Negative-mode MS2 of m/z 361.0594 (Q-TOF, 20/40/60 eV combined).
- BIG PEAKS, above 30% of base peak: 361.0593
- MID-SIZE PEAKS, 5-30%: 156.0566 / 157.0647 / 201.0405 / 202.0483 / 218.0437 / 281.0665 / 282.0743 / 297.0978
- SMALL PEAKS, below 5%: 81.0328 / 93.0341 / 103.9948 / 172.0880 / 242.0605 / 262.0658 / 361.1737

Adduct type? [M-H]-
Formulas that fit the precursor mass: C13H13F3N4O3S (+1.7 ppm), C11H15F4N2O5P (+3.3 ppm), C10H12ClF5N6O (-4.0 ppm), C11H15FN6O3S2 (+9.9 ppm); 148 CHNOPSFCl formulas within 10 ppm
Write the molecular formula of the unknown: C13H13F3N4O3S
Notes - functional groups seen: amide, sulfonamide, benzene ring, pyrazole, trifluoromethyl
Which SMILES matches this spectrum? c1(S(=O)(=O)Nc2ccn(C)n2)ccc(C(=O)NCC(F)(F)F)cc1
